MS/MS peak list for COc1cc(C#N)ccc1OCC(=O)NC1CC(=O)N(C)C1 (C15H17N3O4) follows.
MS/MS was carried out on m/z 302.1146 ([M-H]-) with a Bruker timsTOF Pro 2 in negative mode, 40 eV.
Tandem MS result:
strong (>30%): 133.017 [C7H3NO2-]
medium (5-30%): 148.040 [C8H6NO2-] 105.023 [C6H3NO-]
weak (<5%): 117.045
CCS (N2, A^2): 172.4
